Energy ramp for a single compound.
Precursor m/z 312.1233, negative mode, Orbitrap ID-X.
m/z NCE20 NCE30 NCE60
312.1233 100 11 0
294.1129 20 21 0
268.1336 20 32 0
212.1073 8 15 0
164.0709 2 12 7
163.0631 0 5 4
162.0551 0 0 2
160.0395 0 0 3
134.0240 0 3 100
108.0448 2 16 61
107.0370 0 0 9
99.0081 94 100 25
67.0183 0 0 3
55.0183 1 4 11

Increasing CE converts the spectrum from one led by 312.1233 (C18H18NO4-) to one led by 134.0240 (C7H4NO2-).
1. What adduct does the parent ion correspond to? [M-H]-
2. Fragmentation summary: 294.1129 C18H16NO3-, 268.1336 C17H18NO2-, 212.1073 C14H14NO-, 164.0709 C9H10NO2-, 134.0240 C7H4NO2-, 108.0448 C6H6NO-, 99.0081 C4H3O3-, 55.0183 C3H3O-
3. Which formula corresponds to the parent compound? C18H19NO4
4. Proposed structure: c1cccc(CCOc2cccc(NC(=O)CCC(=O)O)c2)c1
